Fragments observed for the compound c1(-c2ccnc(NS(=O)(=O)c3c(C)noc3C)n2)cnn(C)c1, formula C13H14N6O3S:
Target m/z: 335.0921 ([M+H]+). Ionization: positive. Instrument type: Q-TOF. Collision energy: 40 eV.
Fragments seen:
98.061 7 C5H8NO+
105.046 5
106.040 6
117.996 28 C3H4NO2S+
119.048 4
120.056 14
132.056 35
134.058 8
147.067 100 C7H7N4+
159.054 3
159.067 13 C8H7N4+
160.007 4 C5H6NO3S+
174.078 47 C8H8N5+
176.093 13 C8H10N5+
202.108 4
238.040 50 C8H8N5O2S+
Ion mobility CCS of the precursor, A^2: 177.0
